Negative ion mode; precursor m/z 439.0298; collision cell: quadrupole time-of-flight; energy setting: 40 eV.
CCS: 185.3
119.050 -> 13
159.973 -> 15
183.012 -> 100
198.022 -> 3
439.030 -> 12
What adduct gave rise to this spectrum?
[M-H]-
Candidate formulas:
C13H21ClF3N2O3PS2 (-0.2 ppm), C19H18Cl2N2O4S (+1.5 ppm), C21H12O11 (-2.0 ppm), C10H16ClF6N2O6P (+7.3 ppm); 381 CHNOPSFCl formulas within 10 ppm
Formula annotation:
C19H18Cl2N2O4S
Identify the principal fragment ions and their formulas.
183.012 C8H7O3S-, 159.973 C6H4Cl2N-, 119.050 C8H7O-
Which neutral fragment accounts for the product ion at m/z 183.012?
C11H10Cl2N2O
Functional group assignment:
amide, sulfonamide, benzene ring, pyrrolidine, aryl chloride
Which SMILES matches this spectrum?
O=C(Nc1cc(Cl)ccc1Cl)C1CCCN1S(=O)(=O)c1ccc2c(c1)CCO2
